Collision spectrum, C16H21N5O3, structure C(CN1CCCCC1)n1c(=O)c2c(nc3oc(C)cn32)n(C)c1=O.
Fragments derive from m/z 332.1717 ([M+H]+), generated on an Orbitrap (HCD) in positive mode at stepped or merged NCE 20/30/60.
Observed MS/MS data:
Big peaks (over 30%) at m/z 247.0825 [C11H11N4O3+],332.1716 [C16H22N5O3+].
Mid-size peaks (5 to 30%) at m/z 178.0611,203.0563 [C9H7N4O2+].
Small peaks (up to 5%) at m/z 105.0446,150.0660,175.0615 [C8H7N4O+],175.0979,176.0819,205.0718 [C9H9N4O2+],221.0670 [C9H9N4O3+].
